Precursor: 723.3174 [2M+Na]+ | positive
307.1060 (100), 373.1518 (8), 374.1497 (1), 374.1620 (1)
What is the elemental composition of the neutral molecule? C21H22N2O3
Main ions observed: 373.1518 C21H22N2NaO3+; 307.1060 C16H16N2NaO3+
What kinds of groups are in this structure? amide, imide, benzene ring
Structure, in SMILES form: O=C(CN1C(=O)C2C3C=CC(C3)C2C1=O)Nc1cccc2c1CCCC2
Compound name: 2-{3,5-dioxo-4-azatricyclo[5.2.1.0,2,6]dec-8-en-4-yl}-N-(5,6,7,8-tetrahydronaphthalen-1-yl)acetamide
Which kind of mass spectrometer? Bruker timsTOF Pro 2
Which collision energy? 60 eV
CCS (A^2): 258.9
